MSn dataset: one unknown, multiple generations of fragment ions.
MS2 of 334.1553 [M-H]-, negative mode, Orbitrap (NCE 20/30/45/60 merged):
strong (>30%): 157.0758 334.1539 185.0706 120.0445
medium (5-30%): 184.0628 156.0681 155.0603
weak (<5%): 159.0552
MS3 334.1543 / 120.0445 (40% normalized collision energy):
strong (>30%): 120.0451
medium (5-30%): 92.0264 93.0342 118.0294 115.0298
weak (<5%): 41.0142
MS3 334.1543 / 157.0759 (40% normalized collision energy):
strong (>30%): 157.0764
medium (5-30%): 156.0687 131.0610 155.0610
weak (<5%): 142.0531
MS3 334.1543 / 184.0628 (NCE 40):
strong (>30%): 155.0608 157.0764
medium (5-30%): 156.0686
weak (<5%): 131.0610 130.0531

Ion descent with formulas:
C20H20N3O2-, minus C13H14N2O gives C7H6NO-
C20H20N3O2-, minus C10H11NO2 gives C10H9N2-
C20H20N3O2-, minus C9H12NO gives C11H8N2O-
FORMULA: C20H21N3O2
SMILES: CCOc1ccc(N2CC(c3nc4ccc(C)cc4[nH]3)CC2=O)cc1
